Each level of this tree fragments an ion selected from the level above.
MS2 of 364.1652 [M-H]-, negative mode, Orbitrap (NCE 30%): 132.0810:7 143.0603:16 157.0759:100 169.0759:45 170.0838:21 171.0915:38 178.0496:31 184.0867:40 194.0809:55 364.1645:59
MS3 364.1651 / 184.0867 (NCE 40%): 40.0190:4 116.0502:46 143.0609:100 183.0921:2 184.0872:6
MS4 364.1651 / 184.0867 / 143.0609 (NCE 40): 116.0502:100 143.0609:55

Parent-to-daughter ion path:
C21H22N3O3-, minus C10H12O3 gives C11H10N3-, minus C2H3N gives C9H7N2-
1. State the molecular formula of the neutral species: C21H23N3O3
2. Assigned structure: COC(=O)c1cc(CNC(C)c2ncc(-c3ccccc3)[nH]2)ccc1OC
